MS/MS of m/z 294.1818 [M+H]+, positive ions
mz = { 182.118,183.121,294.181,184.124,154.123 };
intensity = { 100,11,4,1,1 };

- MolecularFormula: C15H23N3O3
- Determine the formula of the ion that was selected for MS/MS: C15H24N3O3+
- SMILES: C(CC)c1noc(CN2C(C(=O)O)CC3CCCCC32)n1
- Instrument: Bruker timsTOF Pro 2
- Collision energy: 20 eV
- CCS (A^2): 171.1
